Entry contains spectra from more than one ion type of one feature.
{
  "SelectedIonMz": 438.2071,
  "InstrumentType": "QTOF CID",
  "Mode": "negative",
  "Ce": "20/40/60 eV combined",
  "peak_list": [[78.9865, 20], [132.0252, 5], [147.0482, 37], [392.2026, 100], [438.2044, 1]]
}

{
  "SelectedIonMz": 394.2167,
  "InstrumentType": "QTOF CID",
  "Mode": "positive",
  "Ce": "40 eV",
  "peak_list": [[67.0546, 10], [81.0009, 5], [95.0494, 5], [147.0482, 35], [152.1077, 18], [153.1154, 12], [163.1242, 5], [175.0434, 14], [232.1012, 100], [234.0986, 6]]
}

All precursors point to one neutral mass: 393.2089 from 438.2071 as [M+HCOO]-, 393.2094 from 394.2167 as [M+H]+.
formula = C20H31N3O3S
fragments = from the [M+HCOO]- precursor, 392.2026 C20H30N3O3S-; 147.0482 C6H11O2S-; 78.9865 CH3O2S-
smiles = C1(CC(=O)NCC(C)N2CCN(c3ccccc3)CC2)(CS(C)(=O)=O)CC1
name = 2-[1-(methanesulfonylmethyl)cyclopropyl]-N-[2-(4-phenylpiperazin-1-yl)propyl]acetamide
